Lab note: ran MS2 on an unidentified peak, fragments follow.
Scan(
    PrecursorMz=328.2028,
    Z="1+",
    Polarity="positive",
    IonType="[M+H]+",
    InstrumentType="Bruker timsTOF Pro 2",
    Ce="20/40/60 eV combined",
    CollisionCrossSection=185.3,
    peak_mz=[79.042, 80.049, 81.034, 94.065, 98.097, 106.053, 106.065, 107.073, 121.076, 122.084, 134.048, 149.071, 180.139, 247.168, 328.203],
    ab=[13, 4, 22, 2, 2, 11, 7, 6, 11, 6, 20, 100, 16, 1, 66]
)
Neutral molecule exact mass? 327.1947
Deduce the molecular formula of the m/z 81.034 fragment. C5H5O+
For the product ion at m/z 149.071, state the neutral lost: C11H17NO
Proposed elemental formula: C19H25N3O2
Count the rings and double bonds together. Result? 9
Functional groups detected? urea; pyridine; furan
What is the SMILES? CC(NC(=O)N(Cc1ccoc1)C1CCCCC1)c1ccncc1
